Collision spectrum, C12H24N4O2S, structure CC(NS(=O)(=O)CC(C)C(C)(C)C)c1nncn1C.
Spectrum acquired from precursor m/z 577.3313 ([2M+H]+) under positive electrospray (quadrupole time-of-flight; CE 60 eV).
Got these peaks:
289.1696; 1.00 [C12H25N4O2S+]
206.1214; 0.05 [C9H20NO2S+]
173.0498; 0.05 [C5H9N4OS+]
127.0979; 0.16 [C5H11N4+]
110.0719; 0.47 [C5H8N3+]
84.0564; 0.53 [C3H6N3+]
